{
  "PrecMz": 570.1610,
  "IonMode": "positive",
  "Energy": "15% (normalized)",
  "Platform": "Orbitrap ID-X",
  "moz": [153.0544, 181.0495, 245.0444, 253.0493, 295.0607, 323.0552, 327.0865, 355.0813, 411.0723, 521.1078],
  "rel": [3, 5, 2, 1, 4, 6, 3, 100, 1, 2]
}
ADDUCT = [M+NH4]+
FORMULA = C28H24O12
CLASS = 2-arylbenzofuran flavonoids
SMILES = COC(=O)C1c2c(C=CC(=O)OC(Cc3ccc(O)c(O)c3)C(=O)O)ccc(O)c2OC1c1ccc(O)c(O)c1
NAME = Monomethyl lithospermate
